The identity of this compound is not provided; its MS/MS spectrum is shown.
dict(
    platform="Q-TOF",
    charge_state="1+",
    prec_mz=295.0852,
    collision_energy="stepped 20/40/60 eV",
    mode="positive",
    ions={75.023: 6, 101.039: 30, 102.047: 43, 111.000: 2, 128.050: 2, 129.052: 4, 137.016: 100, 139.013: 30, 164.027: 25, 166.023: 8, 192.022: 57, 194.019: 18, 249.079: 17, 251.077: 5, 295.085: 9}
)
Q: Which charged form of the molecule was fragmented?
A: [M+H]+
Q: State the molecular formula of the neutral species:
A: C14H15ClN2O3
Q: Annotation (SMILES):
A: CC(C(=O)O)N(C)Cc1coc(-c2cccc(Cl)c2)n1
